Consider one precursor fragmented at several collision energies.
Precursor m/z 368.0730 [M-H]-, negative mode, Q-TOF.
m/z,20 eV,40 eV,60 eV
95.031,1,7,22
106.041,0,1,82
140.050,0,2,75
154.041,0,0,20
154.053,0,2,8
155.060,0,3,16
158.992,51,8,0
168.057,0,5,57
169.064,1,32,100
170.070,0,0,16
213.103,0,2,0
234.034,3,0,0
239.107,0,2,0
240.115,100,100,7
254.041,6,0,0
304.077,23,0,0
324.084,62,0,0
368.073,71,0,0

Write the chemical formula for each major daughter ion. 324.084 C14H15FN3O3S-; 158.992 C6H4FO2S-; 106.041 C5H4N3-; 95.031 C6H4F-
Based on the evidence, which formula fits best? C15H16FN3O5S
Output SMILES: c1cc(C(=O)O)cc(F)c1S(=O)(=O)Nc1cnn(C2CCOC2)c1C
